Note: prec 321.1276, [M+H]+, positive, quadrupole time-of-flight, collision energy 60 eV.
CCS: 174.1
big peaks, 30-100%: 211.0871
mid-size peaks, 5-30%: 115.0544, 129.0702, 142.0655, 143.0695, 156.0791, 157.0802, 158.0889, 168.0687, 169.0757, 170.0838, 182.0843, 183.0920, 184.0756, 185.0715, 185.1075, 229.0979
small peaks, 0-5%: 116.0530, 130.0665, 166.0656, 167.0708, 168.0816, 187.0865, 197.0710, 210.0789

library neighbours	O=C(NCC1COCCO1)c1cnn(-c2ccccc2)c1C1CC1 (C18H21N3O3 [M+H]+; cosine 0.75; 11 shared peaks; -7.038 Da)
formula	C16H20N2O3S
fragments	211.0871 C13H11N2O+; 185.1075 C12H13N2+; 183.0920 C12H11N2+; 169.0757 C11H9N2+; 142.0655 C10H8N+
smiles	CCOC(=O)c1cnc2ccc(C)cc2c1NCCS(C)=O
